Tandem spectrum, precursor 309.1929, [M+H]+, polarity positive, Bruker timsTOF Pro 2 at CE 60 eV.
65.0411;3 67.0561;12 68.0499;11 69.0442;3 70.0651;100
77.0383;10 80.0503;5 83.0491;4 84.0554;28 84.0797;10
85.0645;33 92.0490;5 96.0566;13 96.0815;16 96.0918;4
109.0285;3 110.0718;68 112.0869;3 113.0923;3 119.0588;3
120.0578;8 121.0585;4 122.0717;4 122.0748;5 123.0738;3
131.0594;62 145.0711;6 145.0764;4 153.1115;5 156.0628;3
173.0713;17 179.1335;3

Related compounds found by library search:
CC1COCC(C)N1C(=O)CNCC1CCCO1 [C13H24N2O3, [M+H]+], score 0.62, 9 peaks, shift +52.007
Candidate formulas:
C15H24N4O3 (+2.5 ppm), C9H25N8O2P (+5.9 ppm), C14H28O7 (+6.9 ppm), C12H28N4O3S (-8.4 ppm), C10H22F2N8O (-9.2 ppm); 14 CHNOPSFCl formulas within 10 ppm
Deduce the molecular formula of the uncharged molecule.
C15H24N4O3
Unsaturation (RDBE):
6
SMILES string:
CC(OCC1CCCO1)C(=O)Nc1ccn(C2CCNC2)n1
